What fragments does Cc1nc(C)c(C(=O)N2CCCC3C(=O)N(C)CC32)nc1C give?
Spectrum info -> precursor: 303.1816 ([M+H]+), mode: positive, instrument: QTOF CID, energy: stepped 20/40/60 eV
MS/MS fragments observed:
M/Z	relative abundance
80.050	0.17
121.077	0.57
123.092	0.26
149.072	0.27
303.182	1.00
Ion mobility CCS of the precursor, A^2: 168.4
